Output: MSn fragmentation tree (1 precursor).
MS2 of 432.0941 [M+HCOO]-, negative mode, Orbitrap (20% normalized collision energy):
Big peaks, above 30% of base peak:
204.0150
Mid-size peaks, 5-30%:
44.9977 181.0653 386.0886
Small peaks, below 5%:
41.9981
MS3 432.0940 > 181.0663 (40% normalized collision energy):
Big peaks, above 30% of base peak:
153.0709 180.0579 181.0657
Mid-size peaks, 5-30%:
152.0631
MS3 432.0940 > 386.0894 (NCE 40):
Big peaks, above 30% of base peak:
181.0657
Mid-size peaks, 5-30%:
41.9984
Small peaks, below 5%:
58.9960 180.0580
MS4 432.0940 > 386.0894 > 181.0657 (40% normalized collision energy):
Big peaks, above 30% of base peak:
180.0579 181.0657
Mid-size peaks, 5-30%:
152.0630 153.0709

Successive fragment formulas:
C21H22NO5S2- -(C8H13NO4S2)-> C13H9O-
C21H22NO5S2- -(CH2O2)-> C20H20NO3S2- -(C7H11NO2S2)-> C13H9O-
{"formula": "C20H21NO3S2", "smiles": "O=C(NCC1(O)CSCCSC1)C1c2ccccc2Oc2ccccc21", "name": "N-[(6-hydroxy-1,4-dithiepan-6-yl)methyl]-9H-xanthene-9-carboxamide"}
